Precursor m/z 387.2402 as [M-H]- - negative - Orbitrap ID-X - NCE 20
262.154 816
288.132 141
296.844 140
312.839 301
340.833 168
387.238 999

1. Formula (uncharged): C21H32N4O3
2. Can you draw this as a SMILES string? CC(C)(C)C(=O)Nc1ccc(C(=O)NCCNC(=O)NC2CCCCC2)cc1
